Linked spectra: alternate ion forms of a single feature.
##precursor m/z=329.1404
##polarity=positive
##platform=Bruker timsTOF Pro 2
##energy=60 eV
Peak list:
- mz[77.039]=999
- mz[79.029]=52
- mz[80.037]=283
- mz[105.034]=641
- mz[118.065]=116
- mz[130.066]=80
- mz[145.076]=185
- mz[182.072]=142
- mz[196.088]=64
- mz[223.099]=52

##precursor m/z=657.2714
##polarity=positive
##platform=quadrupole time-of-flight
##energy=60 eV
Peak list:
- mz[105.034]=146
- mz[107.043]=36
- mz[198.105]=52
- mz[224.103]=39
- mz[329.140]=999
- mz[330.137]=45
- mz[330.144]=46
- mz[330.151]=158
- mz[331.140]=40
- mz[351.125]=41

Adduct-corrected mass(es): 328.1331 from 329.1404 as [M+H]+; 328.1321 from 657.2714 as [2M+H]+.
formula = C20H16N4O
fragments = from the [M+H]+ precursor, 223.099 C13H11N4+; 196.088 C12H10N3+; 105.034 C7H5O+; 77.039 C6H5+
smiles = c1cnc2nc(-c3ccc(C)cc3)c(NC(=O)c3ccccc3)n2c1
